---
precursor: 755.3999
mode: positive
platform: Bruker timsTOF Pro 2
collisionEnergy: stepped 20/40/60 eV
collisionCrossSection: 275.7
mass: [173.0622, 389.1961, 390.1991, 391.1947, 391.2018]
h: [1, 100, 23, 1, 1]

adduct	[2M+Na]+
formula	C21H26N4O2
